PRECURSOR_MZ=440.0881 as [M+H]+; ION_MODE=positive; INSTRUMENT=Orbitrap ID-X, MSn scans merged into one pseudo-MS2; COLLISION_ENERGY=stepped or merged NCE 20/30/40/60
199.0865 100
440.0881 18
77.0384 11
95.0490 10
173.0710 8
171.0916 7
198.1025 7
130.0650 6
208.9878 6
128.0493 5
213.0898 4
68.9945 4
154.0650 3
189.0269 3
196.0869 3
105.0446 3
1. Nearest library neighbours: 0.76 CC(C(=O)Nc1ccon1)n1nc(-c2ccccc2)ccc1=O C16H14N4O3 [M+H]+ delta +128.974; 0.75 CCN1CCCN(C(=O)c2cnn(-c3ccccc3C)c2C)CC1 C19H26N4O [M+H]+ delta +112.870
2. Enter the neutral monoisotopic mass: 439.0814
3. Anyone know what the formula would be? C19H16F3N3O4S
4. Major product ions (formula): 208.9878 C7H4F3O2S+; 199.0865 C12H11N2O+; 198.1025 C12H12N3+; 173.0710 C10H9N2O+; 171.0916 C11H11N2+; 95.0490 C6H7O+; 77.0384 C6H5+; 68.9945 CF3+
5. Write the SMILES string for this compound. O=c1ccc(-c2ccccc2)nn1CCNS(=O)(=O)c1ccc(OC(F)(F)F)cc1
